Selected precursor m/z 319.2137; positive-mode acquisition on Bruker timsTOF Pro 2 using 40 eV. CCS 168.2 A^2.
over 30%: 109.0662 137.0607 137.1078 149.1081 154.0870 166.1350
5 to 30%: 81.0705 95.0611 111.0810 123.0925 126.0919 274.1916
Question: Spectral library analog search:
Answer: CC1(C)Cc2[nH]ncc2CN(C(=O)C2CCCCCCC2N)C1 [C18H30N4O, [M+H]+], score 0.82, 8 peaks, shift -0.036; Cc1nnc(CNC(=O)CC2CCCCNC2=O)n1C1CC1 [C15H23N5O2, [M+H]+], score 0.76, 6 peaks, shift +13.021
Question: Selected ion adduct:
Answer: [M+H]+
Question: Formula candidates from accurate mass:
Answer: C14H27FN4O3 (-0.9 ppm), C17H26N4O2 (+2.7 ppm), C12H27ClN8 (+5.4 ppm), C14H30N4O2S (-7.9 ppm); 14 CHNOPSFCl formulas within 10 ppm
Question: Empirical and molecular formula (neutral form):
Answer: C17H26N4O2
Question: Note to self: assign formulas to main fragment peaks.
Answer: 166.1350 C9H16N3+; 154.0870 C8H12NO2+; 149.1081 C9H13N2+
Question: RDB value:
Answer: 7
Question: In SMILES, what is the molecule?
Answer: CC1(C)Cc2[nH]ncc2CN(C(=O)CCC2(C)CCC(=O)N2)C1
